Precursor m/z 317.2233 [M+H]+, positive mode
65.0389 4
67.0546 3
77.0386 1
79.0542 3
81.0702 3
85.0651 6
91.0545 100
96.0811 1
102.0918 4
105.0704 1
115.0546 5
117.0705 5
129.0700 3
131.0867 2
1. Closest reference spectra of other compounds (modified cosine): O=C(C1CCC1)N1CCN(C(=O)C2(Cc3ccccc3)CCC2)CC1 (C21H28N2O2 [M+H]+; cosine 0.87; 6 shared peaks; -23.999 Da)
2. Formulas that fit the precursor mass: C18H33ClO2 (-2.8 ppm), C19H28N2O2 (+3.0 ppm), C12H25FN8O (+7.9 ppm), C16H29F5 (-9.2 ppm), C24H28 (-9.7 ppm); 13 CHNOPSFCl formulas within 10 ppm
3. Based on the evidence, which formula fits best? C19H28N2O2
4. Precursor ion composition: C19H29N2O2+
5. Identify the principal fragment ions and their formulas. 117.0705 C9H9+, 115.0546 C9H7+, 91.0545 C7H7+, 85.0651 C5H9O+, 65.0389 C5H5+
6. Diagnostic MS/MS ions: 91.0545 = benzyl/tropylium
7. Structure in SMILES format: O=C(CNC1CCCC1Cc1ccccc1)NC1CCOCC1
8. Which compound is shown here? 2-[(2-benzylcyclopentyl)amino]-N-(oxan-4-yl)acetamide
9. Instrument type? Bruker timsTOF Pro 2
10. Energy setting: 60 eV
11. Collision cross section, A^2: 182.7
